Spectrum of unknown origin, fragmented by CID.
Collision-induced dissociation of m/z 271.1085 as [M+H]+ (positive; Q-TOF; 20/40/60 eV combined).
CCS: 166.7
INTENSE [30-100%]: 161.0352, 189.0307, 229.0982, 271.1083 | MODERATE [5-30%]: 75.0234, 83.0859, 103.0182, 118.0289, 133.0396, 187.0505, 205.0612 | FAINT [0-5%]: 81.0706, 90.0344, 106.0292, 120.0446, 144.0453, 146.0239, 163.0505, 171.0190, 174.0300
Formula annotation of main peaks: 229.0982 C13H13N2O2+; 205.0612 C10H9N2O3+; 189.0307 C9H5N2O3+; 161.0352 C8H5N2O2+; 118.0289 C7H4NO+; 103.0182 C7H3O+; 83.0859 C6H11+; 75.0234 C6H3+. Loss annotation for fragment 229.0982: C2H2O. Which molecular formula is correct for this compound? C15H14N2O3. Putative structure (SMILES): O=C(CC1C=CCC1)Nc1ccc2c(c1)C(=O)NC2=O. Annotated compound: 2-(cyclopent-2-en-1-yl)-N-(1,3-dioxo-2,3-dihydro-1H-isoindol-5-yl)acetamide.
